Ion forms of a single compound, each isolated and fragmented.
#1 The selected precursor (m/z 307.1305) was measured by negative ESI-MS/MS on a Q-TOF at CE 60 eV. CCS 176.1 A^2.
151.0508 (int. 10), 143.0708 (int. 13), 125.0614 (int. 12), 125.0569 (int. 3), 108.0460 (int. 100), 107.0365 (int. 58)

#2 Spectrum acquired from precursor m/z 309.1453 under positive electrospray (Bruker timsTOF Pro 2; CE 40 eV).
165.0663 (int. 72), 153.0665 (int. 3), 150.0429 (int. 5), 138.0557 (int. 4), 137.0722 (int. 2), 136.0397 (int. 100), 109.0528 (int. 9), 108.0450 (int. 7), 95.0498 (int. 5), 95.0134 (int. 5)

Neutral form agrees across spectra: 308.1378 from 307.1305 as [M-H]-, 308.1380 from 309.1453 as [M+H]+.
{"formula": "C15H20N2O5", "fragments": "from the [M+H]+ precursor, 165.0663 C8H9N2O2+, 150.0429 C7H6N2O2+, 136.0397 C7H6NO2+, 109.0528 C6H7NO+, 108.0450 C6H6NO+", "name": "3-[(1-methyl-6-oxo-1,6-dihydropyridin-3-yl)formamido]-2-(oxan-4-yl)propanoic acid", "smiles": "O1CCC(C(CNC(=O)c2ccc(=O)n(C)c2)C(=O)O)CC1"}
